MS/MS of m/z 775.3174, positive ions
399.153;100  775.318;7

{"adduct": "[2M+Na]+", "formula": "C19H24N2O6", "instrument": "Bruker timsTOF Pro 2", "collision_energy": "20 eV", "ccs": "291.1"}
